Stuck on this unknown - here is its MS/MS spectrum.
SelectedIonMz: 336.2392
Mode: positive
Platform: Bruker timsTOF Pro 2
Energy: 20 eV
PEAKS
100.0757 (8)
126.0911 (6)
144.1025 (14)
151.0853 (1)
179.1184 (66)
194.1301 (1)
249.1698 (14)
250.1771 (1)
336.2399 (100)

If [M+H]+ is correct, the neutral compound is 336.2392 - 1.0073 = 335.2319 Da.
9 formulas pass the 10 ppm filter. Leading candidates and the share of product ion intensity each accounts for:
C17H29N5O2 -0.6 ppm, 100%
C12H30ClN9 +2.0 ppm, 73%
C15H34N3O3P -5.5 ppm, 39%
Alternative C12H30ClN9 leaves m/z 144.1025 unexplained; C17H29N5O2 annotates it as C7H14NO2+.
C17H29N5O2 accounts for the largest share of fragment intensity and is selected (-0.6 ppm, RDBE 6).
Working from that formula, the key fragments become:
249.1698 C13H21N4O+, loss of morpholine (C4H9NO)
179.1184 C10H15N2O+, loss of C7H15N3O
144.1025 C7H14NO2+, loss of C10H16N4
126.0911 C7H12NO+, loss of C10H18N4O
100.0757 C5H10NO+, loss of C12H20N4O; methylene-morpholinium
These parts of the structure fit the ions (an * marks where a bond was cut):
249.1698 *CC(O)CN1CCc2nnn(C3CC(C)C3)c2C1
144.1025 *CC(O)CN1CCOCC1
126.0911 *CC(*)CN1CCOCC1
100.0757 *CN1CCOCC1
The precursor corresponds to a C17H29N5O2 species with structure CC1CC(n2nnc3c2CN(CC(O)CN2CCOCC2)CC3)C1.
